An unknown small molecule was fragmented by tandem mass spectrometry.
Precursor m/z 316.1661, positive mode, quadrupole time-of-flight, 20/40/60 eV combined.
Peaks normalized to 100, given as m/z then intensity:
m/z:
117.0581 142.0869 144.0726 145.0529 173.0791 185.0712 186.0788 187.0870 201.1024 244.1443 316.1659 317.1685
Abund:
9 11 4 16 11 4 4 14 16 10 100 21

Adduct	[M+H]+
Formula	C17H21N3O3
Smiles	COCC(=O)N1CCN(c2ccnc3ccc(OC)cc23)CC1
